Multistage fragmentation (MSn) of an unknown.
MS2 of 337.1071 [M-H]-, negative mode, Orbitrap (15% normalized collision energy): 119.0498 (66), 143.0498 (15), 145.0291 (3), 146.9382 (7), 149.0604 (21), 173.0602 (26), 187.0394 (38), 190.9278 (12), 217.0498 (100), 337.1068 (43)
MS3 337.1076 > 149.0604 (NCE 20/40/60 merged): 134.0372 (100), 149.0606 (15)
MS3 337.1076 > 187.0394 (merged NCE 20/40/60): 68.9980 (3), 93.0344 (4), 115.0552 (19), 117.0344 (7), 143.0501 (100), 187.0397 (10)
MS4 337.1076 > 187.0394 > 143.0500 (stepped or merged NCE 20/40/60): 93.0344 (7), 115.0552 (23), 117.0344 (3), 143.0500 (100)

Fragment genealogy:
C20H17O5- -(C11H8O3)-> C9H9O2-
C20H17O5- -(C9H10O2)-> C11H7O3- -(CO2)-> C10H7O-
Q: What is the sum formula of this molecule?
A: C20H18O5
Q: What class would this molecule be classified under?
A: Linear diarylheptanoids
Q: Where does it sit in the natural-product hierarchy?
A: Shikimates and Phenylpropanoids > Diarylheptanoids
Q: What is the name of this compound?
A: Demethoxycurcumin
Q: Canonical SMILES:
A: COc1cc(C=CC(=O)CC(=O)C=Cc2ccc(O)cc2)ccc1O
Q: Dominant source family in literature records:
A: Zingiberaceae
